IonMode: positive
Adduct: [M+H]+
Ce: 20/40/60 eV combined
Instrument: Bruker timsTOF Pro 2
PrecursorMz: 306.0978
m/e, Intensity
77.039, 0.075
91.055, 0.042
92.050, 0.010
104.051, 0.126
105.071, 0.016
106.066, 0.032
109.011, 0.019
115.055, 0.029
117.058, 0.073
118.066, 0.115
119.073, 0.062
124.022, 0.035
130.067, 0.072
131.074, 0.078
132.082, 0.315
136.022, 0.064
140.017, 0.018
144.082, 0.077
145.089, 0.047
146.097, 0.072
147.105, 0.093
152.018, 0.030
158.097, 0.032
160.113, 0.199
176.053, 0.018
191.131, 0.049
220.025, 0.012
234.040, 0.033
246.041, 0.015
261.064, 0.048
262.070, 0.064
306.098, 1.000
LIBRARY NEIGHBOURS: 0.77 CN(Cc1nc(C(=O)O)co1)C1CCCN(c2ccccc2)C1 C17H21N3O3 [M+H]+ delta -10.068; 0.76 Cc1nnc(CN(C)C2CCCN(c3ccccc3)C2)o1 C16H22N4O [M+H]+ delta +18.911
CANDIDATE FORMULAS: C10H18F3NO4S (-1.1 ppm), C13H17F2NO3S (+2.6 ppm), C8H18ClF2N5OS (+5.4 ppm), C7H20ClN5O4S (-6.3 ppm), C10H13F2N5O4 (-10.0 ppm); 46 CHNOPSFCl formulas within 10 ppm
FORMULA: C13H17F2NO3S
PRECURSOR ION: C13H18F2NO3S+
FRAGMENTS: 262.070 C11H14F2NO2S+, 119.073 C8H9N+, 77.039 C6H5+
DIAGNOSTIC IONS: 77.039 = phenyl
SMILES: CC1(C)CN(c2ccccc2S(=O)(=O)C(F)F)CCO1
